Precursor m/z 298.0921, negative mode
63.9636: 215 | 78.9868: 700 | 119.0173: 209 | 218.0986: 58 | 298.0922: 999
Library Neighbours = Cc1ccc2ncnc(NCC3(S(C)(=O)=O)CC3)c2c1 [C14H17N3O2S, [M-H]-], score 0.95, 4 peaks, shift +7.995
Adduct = [M-H]-
Candidate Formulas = C14H18FNO3S (+0.8 ppm), C8H18ClN5O5 (-0.9 ppm), C12H20F3NS2 (+1.5 ppm), C10H17F3N3O2P (-5.6 ppm), C12H17F4NOS (+9.0 ppm); 34 CHNOPSFCl formulas within 10 ppm
Formula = C14H18FNO3S
Fragments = 119.0173 C4H7O2S-; 78.9868 CH3O2S-; 63.9636 O2S-
Smiles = Cc1cc(C(=O)NCC2(S(C)(=O)=O)CC2)cc(C)c1F
Instrument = Bruker timsTOF Pro 2
Collision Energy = 20/40/60 eV combined
Ccs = 171.8
